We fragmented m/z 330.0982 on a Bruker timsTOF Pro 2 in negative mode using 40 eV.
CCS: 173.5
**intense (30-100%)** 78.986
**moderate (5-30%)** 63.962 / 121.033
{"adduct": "[M-H]-", "candidate_formulas": "C15H19F2NO3S (+0.3 ppm), C11H18FN7S2 (+1.7 ppm), C12H20F3NO4S (-3.1 ppm), C13H13N7O4 (+7.8 ppm), C10H17ClF3N5O2 (+9.6 ppm); 59 CHNOPSFCl formulas within 10 ppm", "formula": "C15H19F2NO3S", "fragments": "121.033 C4H9O2S-, 78.986 CH3O2S-, 63.962 O2S-", "smiles": "CCCS(=O)(=O)CC(=O)NC(c1cc(F)ccc1F)C1CC1"}
